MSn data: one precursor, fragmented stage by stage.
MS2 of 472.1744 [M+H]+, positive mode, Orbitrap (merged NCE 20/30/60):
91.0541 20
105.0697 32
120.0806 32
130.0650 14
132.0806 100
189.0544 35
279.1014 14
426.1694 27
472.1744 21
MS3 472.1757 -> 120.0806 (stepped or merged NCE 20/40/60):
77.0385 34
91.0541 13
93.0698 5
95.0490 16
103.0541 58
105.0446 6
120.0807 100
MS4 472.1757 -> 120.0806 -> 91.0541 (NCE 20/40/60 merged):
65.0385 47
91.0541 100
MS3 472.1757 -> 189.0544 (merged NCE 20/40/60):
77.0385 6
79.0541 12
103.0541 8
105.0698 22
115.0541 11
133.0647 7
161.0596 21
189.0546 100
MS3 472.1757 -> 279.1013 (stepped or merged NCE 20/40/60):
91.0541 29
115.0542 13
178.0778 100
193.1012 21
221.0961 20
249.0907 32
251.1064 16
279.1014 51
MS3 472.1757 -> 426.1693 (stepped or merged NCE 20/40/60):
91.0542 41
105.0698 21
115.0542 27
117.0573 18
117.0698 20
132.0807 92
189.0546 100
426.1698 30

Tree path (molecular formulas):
C28H26NO6+ -(C20H16O6)-> C8H10N+ -(CH3N)-> C7H7+
C28H26NO6+ -(C17H17NO3)-> C11H9O3+
C28H26NO6+ -(C10H11NO3)-> C18H15O3+
C28H26NO6+ -(CH2O2)-> C27H24NO4+
Question: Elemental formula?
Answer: C28H25NO6
Question: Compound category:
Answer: Amino acids, peptides, and analogues
Question: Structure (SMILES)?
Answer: c1(C)c(Cc2ccccc2)c(=O)oc2cc(OCC(=O)NC(Cc3ccccc3)C(=O)O)ccc12
